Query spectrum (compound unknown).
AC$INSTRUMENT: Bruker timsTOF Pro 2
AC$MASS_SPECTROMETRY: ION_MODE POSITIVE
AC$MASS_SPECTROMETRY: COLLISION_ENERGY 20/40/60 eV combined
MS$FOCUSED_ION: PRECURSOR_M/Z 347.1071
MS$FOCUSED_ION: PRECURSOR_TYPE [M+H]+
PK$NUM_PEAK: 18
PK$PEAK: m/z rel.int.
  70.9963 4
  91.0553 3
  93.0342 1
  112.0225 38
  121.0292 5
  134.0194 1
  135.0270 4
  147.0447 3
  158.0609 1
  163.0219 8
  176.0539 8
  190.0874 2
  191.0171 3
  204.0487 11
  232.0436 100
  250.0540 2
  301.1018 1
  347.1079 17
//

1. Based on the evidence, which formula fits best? C17H18N2O4S
2. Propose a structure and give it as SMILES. Cc1nc(COc2cccc(C(=O)N3CCCC3C(=O)O)c2)cs1
